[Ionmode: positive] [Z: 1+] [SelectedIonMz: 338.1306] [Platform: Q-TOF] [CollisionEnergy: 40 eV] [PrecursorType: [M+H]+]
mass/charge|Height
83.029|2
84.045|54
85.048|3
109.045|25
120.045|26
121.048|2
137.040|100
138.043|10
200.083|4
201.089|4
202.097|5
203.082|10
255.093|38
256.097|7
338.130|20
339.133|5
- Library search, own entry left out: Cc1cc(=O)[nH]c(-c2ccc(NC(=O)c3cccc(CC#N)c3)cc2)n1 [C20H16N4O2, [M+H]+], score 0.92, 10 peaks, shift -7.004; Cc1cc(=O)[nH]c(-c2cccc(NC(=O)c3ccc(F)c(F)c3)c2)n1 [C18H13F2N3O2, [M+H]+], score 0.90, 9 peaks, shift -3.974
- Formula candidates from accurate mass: C19H16FN3O2 (+2.0 ppm), C9H14F3N9O2 (+3.2 ppm), C11H21ClFN7S (-5.5 ppm), C15H25Cl2NO3 (+6.5 ppm), C11H23ClF3N3OS (+9.1 ppm); 62 CHNOPSFCl formulas within 10 ppm
- Formula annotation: C19H16FN3O2
- Telltale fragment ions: 109.045 = fluorobenzyl
- Contained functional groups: amide, benzene ring, pyrimidine, aryl fluoride
- Annotated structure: Cc1cc(=O)[nH]c(-c2ccc(NC(=O)c3cc(F)ccc3C)cc2)n1
